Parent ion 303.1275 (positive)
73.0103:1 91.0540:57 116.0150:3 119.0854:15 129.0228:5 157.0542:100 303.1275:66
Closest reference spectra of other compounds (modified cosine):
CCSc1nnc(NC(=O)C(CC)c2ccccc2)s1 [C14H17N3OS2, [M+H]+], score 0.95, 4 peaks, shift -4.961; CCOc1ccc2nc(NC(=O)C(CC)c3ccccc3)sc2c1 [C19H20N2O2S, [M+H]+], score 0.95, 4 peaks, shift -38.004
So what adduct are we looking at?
[M+H]+
Which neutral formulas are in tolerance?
C9H17F3N4O4 (+0.1 ppm), C15H18N4OS (+0.3 ppm), C13H20FN2O3P (+2.2 ppm); 19 CHNOPSFCl formulas within 5 ppm
What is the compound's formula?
C15H18N4OS
Fragment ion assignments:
157.0542 C5H9N4S+; 119.0854 C9H11+; 91.0540 C7H7+
Any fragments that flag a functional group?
91.0540 = benzyl/tropylium
Anyone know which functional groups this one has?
amide, thioether, benzene ring
Q: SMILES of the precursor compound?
CCC(C(=O)Nc1nnc2n1CCCS2)c1ccccc1
Instrument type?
Orbitrap ID-X
Which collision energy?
NCE 20/30/60 merged
